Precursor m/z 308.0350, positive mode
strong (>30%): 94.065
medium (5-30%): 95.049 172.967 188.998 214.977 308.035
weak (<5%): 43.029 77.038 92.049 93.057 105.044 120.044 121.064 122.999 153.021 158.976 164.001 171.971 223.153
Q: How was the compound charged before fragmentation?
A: [M+H]+
Q: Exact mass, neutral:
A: 307.0279
Q: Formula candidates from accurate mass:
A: C14H11Cl2N3O (-0.6 ppm), C10H6FN7O2S (-3.4 ppm), C9H11Cl2F4N3 (+3.6 ppm), C10H12ClFN3O3P (-3.8 ppm); 35 CHNOPSFCl formulas within 5 ppm
Q: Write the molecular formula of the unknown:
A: C14H11Cl2N3O
Q: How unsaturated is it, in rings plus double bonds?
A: 10
Q: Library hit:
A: 2,3-dichlorobenzaldehyde N-phenylsemicarbazone
Q: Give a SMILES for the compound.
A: c1ccc(Cl)c(Cl)c1C=NNC(=O)Nc1ccccc1
Q: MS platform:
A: Orbitrap ID-X
Q: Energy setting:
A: stepped or merged NCE 20/30/60
